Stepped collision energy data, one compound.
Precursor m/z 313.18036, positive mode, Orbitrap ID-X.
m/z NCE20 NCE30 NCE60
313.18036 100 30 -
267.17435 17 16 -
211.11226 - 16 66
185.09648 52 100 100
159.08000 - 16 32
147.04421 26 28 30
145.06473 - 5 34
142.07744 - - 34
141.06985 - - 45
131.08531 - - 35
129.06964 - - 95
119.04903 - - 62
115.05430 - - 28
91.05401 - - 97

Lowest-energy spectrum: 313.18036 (C20H25O3+) on top. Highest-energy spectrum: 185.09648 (C13H13O+) on top.
{"adduct": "[M+H-H2O]+", "fragments": "267.17435 C19H23O+; 211.11226 C15H15O+; 185.09648 C13H13O+; 159.08000 C11H11O+; 147.04421 C9H7O2+; 145.06473 C10H9O+; 142.07744 C11H10+; 141.06985 C11H9+", "formula": "C20H26O4", "smiles": "CC(C)(O)c1ccc2c(c1)C(=O)CC1C(C)(C(=O)O)CCCC21C", "name": "15-Hydroxy-7-oxodehydroabietic acid"}
